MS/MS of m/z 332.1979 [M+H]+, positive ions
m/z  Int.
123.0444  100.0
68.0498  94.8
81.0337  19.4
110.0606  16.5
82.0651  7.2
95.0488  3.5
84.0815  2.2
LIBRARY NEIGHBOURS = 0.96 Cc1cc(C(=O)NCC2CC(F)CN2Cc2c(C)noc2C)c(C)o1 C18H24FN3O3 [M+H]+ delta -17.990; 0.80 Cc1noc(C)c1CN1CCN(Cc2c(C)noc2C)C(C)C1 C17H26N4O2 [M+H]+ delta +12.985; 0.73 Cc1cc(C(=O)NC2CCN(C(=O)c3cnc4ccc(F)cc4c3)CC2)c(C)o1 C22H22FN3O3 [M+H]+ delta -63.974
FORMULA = C18H25N3O3
SMILES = o1c(C)cc(C(=O)NC2CCN(Cc3c(C)noc3C)CC2)c1C
INSTRUMENT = Bruker timsTOF Pro 2
COLLISION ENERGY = 60 eV
CCS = 181.9
